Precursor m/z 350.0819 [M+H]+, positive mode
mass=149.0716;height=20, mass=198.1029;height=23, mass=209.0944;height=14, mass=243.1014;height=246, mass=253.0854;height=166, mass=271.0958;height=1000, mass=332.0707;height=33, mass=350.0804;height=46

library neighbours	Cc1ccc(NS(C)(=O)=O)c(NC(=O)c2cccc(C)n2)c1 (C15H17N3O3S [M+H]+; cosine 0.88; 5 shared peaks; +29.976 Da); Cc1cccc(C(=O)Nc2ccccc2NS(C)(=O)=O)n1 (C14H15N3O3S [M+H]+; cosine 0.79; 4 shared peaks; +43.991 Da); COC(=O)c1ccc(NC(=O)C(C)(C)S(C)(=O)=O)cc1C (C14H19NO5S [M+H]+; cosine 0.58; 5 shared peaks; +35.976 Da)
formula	C15H15N3O5S
precursor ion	C15H16N3O5S+
fragments	332.0707 C15H14N3O4S+; 271.0958 C14H13N3O3+
groups	carboxylic acid; amide; aniline nitrogen; sulfonamide; benzene ring; pyridine
smiles	Cc1ccc(NS(C)(=O)=O)c(NC(=O)c2cccc(C(=O)O)n2)c1
instrument	Bruker timsTOF Pro 2
collision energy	20 eV
ccs	182.0
